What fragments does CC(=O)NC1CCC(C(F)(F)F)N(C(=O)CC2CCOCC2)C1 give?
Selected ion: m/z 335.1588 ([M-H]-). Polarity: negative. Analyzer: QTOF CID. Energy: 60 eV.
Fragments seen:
m/z & relative abundance & Ion \\
107.0606 & 100.0 & C6H7N2- \\
125.0600 & 98.7 & C7H9O2- \\
68.9957 & 79.0 & CF3- \\
139.0875 & 30.8 & C7H11N2O- \\
84.0453 & 24.1 & C4H6NO- \\
90.0359 & 20.9 &  \\
107.0665 & 20.9 &  \\
106.0301 & 14.4 & C6H4NO- \\
112.0769 & 14.1 & C6H10NO- \\
120.0455 & 14.0 & C7H6NO- \\
169.0812 & 13.6 &  \\
105.0471 & 11.5 &  \\
146.0603 & 11.2 &  \\
149.0740 & 9.2 &  \\
147.0542 & 7.7 & C8H7N2O- \\
108.0447 & 6.5 & C6H6NO- \\
Ion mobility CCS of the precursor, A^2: 171.7
